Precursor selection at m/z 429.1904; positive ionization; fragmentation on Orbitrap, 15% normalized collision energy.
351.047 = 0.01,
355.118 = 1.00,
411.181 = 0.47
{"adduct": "[M+H]+", "formula": "C24H28O7", "class": "Organoheterocyclic compounds > Benzopyrans > 1-benzopyrans", "np_class": "Shikimates and Phenylpropanoids > Xanthones", "smiles": "COc1c(O)cc2oc3cc(O)c(CC=C(C)C)c(O)c3c(=O)c2c1CCC(C)(C)O", "name": "Garcinone d"}
